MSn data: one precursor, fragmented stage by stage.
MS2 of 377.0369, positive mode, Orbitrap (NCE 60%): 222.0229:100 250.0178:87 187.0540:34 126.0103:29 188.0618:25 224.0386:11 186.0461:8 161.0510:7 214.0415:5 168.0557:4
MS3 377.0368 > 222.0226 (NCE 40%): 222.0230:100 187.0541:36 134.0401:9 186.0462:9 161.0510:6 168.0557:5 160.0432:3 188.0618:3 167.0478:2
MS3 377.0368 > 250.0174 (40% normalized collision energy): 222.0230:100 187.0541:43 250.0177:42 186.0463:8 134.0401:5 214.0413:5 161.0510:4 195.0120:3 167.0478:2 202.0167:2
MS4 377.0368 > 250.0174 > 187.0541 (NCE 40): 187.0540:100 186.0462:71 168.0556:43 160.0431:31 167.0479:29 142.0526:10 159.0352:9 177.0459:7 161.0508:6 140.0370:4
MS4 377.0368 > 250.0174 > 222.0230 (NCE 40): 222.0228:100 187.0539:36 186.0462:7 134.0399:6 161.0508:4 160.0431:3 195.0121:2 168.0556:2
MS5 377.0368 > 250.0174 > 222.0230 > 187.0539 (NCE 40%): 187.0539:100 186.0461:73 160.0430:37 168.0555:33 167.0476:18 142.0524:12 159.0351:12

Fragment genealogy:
C17H12Cl2FN4O+ -(C7H6ClNO)-> C10H6ClFN3+
C17H12Cl2FN4O+ -(C6H6ClN)-> C11H6ClFN3O+ -(CClO)-> C10H6FN3+
C17H12Cl2FN4O+ -(C6H6ClN)-> C11H6ClFN3O+ -(CO)-> C10H6ClFN3+ -(Cl)-> C10H6FN3+
Adduct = [M+H]+
Formula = C17H11Cl2FN4O
Smiles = O=C(Nc1ccccc1Cl)c1ccc(Nc2nc(Cl)ncc2F)cc1
